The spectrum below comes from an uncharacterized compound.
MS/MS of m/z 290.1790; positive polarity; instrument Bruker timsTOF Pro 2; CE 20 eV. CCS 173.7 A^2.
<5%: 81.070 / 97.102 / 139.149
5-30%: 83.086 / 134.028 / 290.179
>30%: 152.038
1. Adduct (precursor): [M+H]+
2. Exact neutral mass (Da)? 289.1712
3. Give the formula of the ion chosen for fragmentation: C14H28NO3S+
4. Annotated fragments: 152.038 C4H10NO3S+, 134.028 C4H8NO2S+, 83.086 C6H11+
5. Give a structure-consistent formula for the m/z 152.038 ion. C4H10NO3S+
6. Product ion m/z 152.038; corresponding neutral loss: C10H18
7. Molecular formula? C14H27NO3S
8. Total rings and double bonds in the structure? 2
9. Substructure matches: amide
10. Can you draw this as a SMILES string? CN(C(=O)CS(C)(=O)=O)C1CCC(C(C)(C)C)CC1
